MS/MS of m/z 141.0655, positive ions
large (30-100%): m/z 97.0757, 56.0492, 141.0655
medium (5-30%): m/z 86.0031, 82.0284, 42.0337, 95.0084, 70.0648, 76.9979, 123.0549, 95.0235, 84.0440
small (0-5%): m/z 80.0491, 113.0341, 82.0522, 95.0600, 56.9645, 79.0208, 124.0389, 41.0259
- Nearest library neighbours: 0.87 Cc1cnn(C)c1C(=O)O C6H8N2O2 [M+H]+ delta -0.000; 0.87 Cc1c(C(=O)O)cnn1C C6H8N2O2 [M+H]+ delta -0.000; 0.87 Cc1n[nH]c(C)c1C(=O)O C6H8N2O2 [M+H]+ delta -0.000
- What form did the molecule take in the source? [M+H]+
- Possible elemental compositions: C6H8N2O2 (-2.5 ppm)
- What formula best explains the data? C6H8N2O2
- Structure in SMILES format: Cc1nn(C)cc1C(=O)O
- Name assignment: 1,3-Dimethyl-1H-pyrazole-4-carboxylic acid
- Which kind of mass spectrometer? Orbitrap ID-X
- Energy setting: NCE 30
